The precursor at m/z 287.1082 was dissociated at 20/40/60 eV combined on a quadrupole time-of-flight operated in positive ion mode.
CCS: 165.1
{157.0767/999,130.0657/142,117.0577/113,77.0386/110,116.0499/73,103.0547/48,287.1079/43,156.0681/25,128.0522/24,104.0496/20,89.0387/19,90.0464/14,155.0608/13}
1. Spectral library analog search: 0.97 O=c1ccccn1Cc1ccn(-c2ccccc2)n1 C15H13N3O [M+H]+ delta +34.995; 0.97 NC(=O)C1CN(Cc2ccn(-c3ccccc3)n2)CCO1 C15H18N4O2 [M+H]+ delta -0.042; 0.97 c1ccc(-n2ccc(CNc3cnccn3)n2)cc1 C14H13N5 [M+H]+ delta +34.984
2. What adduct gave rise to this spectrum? [M+H]+
3. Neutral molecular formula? C13H14N6S
4. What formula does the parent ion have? C13H15N6S+
5. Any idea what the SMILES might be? Cn1c(N)nnc1SCc1ccn(-c2ccccc2)n1
